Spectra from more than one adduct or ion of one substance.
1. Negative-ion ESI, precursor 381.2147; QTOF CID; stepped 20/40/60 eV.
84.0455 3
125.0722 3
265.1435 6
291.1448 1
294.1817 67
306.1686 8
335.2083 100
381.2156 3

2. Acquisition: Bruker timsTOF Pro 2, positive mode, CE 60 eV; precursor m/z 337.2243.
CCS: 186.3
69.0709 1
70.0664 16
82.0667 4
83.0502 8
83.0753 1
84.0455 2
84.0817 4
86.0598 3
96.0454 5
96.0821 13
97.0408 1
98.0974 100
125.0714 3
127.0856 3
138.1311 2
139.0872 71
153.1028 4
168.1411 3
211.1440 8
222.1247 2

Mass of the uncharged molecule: 336.2165 from 381.2147 as [M+HCOO]-, 336.2170 from 337.2243 as [M+H]+.
Formula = C17H28N4O3
Fragments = from the [M+H]+ precursor, 211.1440 C11H19N2O2+, 139.0872 C7H11N2O+, 98.0974 C6H12N+, 96.0821 C6H10N+, 70.0664 C4H8N+
Smiles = CCc1onc(C)c1NC(=O)NC1CCN(CC2CCOC2)CC1
